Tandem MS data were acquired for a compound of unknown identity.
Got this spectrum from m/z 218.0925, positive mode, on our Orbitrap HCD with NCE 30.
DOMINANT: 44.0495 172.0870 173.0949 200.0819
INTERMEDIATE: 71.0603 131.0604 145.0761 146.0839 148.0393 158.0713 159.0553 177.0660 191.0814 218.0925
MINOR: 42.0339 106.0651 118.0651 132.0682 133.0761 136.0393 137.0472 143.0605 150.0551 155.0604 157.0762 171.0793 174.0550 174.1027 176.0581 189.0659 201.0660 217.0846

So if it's [M+H]+, the molecule itself is 218.0925 - 1.0073 = 217.0852 Da.
Within 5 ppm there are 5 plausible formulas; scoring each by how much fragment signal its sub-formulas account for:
C11H11N3O2 +0.4 ppm, 100%
C6H12ClN7 +4.4 ppm, 21%
C8H12FN3O3 -4.8 ppm, 22%
A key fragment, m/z 173.0949, matches C10H11N3+ derived from C11H11N3O2 and has no counterpart in C8H12FN3O3.
Best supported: C11H11N3O2, mass error +0.4 ppm, RDBE 8.
Which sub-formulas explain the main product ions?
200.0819 C11H10N3O+, loss of water (H2O)
174.1027 C10H12N3+, loss of carbon dioxide (CO2)
173.0949 C10H11N3+, loss of CHO2
172.0870 C10H10N3+, loss of formic acid (or H2O + CO) (CH2O2)
158.0713 C9H8N3+, loss of C2H4O2
Portions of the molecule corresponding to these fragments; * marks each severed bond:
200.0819 *C(=O)c1cccc(Nc2cnn(C)c2)c1
174.1027 *c1cccc(Nc2cnn(C)c2)c1
173.0949 *c1cccc(Nc2cnn(C)c2)c1
172.0870 *c1cccc(Nc2cnn(C)c2)c1
Match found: C11H11N3O2 / Cn1cc(Nc2cccc(C(=O)O)c2)cn1
